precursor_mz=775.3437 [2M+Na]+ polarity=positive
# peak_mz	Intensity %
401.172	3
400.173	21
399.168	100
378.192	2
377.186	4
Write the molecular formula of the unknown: C23H24N2O3. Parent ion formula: C46H48N4NaO6+. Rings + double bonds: 13. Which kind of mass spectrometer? Bruker timsTOF Pro 2. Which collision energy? stepped 20/40/60 eV. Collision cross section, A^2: 259.4.
